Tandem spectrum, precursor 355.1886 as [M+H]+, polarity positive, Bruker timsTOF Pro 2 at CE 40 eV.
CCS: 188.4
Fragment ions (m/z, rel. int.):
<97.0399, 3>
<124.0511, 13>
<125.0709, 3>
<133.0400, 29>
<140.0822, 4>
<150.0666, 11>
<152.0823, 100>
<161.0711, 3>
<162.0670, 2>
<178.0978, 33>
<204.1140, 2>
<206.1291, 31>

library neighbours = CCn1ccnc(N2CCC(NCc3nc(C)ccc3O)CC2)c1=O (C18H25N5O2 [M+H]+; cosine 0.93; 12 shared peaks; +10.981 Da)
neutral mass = 354.1804
formula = C18H22N6O2
fragments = 206.1291 C11H16N3O+; 178.0978 C9H12N3O+; 152.0823 C7H10N3O+; 133.0400 C7H5N2O+; 124.0511 C5H6N3O+
rdbe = 11
smiles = CCn1ccnc(N2CCC(NC(=O)c3cc(C#N)cn3C)CC2)c1=O
